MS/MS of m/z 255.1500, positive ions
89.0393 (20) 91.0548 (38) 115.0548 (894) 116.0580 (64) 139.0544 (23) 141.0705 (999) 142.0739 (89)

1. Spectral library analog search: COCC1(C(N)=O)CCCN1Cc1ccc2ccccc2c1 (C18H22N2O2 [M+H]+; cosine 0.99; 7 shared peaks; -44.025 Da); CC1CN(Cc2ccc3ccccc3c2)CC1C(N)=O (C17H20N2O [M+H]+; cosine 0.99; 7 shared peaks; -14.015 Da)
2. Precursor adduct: [M+H]+
3. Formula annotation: C16H18N2O
4. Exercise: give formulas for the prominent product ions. 141.0705 C11H9+; 91.0548 C7H7+
5. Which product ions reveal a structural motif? 91.0548 = benzyl/tropylium
6. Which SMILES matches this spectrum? O=C(Cc1cccc2ccccc12)NC1CCNC1
7. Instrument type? Bruker timsTOF Pro 2
8. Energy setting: 60 eV
9. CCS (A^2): 162.3
